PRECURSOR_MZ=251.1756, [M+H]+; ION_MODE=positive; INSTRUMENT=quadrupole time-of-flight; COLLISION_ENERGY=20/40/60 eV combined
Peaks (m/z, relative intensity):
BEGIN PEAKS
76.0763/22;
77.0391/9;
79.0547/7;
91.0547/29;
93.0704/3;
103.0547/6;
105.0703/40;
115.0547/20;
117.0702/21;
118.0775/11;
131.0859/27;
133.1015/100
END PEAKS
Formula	C14H22N2O2
Groups	alcohol, urea, benzene ring
Smiles	Cc1cccc(C)c1C(C)NC(=O)NCC(C)O
Name	1-[1-(2,6-dimethylphenyl)ethyl]-3-[(2R)-2-hydroxypropyl]urea
